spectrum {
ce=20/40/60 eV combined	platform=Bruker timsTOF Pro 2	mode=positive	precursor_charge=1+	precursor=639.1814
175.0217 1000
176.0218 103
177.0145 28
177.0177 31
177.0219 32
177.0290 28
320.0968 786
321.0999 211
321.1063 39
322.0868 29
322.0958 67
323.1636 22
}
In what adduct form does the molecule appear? [2M+H]+
Determine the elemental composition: C16H17NO4S
Precursor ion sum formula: C32H35N2O8S2+
Formula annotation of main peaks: 320.0968 C16H18NO4S+, 175.0217 C10H7OS+
Enter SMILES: Cc1c(C(=O)N2CCOC(CC(=O)O)C2)sc2ccccc12
What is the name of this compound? 2-[4-(3-methyl-1-benzothiophene-2-carbonyl)morpholin-2-yl]acetic acid
